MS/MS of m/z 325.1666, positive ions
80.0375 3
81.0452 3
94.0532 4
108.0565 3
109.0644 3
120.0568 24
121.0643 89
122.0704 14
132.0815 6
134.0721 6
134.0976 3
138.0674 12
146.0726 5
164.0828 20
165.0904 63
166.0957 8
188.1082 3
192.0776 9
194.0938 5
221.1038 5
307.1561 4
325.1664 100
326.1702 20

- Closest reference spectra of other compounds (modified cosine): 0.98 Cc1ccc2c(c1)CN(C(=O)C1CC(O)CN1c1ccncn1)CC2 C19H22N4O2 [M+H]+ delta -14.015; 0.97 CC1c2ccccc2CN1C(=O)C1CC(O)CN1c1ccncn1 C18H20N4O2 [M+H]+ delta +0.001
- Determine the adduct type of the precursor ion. [M+H]+
- Neutral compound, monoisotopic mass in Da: 324.1586
- Molecular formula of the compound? C18H20N4O2
- Fragment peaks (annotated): 192.0776 C9H10N3O2+; 164.0828 C8H10N3O+; 138.0674 C6H8N3O+; 134.0721 C7H8N3+; 120.0568 C6H6N3+
- What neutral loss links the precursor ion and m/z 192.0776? C9H11N
- Best-matching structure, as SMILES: C1CN(C(=O)C2CC(O)CN2c2ccncn2)Cc2ccccc21
- Which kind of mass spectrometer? Bruker timsTOF Pro 2
- Collision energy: 40 eV
- Collision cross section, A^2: 177.7
